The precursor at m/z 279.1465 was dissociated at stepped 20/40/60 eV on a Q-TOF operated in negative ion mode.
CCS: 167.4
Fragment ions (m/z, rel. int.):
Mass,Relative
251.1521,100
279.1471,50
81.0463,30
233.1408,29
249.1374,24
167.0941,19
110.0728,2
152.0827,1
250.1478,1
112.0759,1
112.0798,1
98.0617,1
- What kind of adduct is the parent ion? [M-H]-
- Molecular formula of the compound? C13H20N4O3
- Functional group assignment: amide, lactam, alcohol, imidazole
- Inferred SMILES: Cn1cncc1CNC(=O)CN1CCCCC(O)C1=O
- Compound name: 2-(3-hydroxy-2-oxoazepan-1-yl)-N-[(1-methyl-1H-imidazol-5-yl)methyl]acetamide
